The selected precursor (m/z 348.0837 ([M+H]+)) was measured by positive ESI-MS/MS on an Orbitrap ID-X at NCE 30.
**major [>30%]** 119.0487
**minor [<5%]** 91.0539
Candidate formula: C16H17N3O2S2. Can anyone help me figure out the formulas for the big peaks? 119.0487 C8H7O+; 91.0539 C7H7+.
